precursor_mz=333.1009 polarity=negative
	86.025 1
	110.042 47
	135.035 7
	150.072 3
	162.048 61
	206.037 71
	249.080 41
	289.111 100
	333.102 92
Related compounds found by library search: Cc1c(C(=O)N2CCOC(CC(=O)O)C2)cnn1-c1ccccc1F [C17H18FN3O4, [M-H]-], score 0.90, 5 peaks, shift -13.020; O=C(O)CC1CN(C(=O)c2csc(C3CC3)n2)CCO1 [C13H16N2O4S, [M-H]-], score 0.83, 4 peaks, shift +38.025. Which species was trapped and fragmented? [M-H]-. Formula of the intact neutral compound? C15H15FN4O4. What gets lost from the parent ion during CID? CO2 (carbon dioxide) to 289.111. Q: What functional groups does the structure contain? carboxylic acid; amide; benzene ring; morpholine; aryl fluoride. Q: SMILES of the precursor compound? O=C(O)CC1CN(C(=O)c2cnn(-c3ccc(F)cc3)n2)CCO1. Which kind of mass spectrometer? Bruker timsTOF Pro 2. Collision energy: 20 eV. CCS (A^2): 174.0.
